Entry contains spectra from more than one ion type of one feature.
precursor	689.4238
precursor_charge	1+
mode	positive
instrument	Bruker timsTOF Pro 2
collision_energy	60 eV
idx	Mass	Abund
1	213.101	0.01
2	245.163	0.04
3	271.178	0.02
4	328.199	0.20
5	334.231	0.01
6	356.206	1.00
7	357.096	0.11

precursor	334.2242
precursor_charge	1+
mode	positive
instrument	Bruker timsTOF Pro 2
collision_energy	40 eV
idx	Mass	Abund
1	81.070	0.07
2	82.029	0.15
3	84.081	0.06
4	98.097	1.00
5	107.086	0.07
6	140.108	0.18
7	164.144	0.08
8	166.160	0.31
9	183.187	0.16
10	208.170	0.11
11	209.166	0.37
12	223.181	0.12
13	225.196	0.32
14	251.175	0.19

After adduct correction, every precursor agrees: 333.2173 from 689.4238 as [2M+Na]+, 333.2169 from 334.2242 as [M+H]+.
Formula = C17H27N5O2
Fragments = from the [M+H]+ precursor, 251.175 C14H23N2O2+; 225.196 C13H25N2O+; 209.166 C12H21N2O+; 166.160 C11H20N+; 98.097 C6H12N+
Smiles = CC(=O)N1CCCCCC1C1CCN(C(=O)c2cnnn2C)CC1
